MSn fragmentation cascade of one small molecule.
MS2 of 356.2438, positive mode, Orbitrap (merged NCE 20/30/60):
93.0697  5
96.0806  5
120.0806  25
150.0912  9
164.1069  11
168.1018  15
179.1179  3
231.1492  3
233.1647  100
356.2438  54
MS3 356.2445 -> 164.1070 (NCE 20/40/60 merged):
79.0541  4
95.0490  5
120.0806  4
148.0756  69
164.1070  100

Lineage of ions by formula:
C20H30N5O+ -(C10H16N4)-> C10H14NO+
Adduct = [M+H]+
Formula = C20H29N5O
Smiles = COc1c(C)cnc(CN2CCCC(N(C)c3ncc(C)cn3)C2)c1C
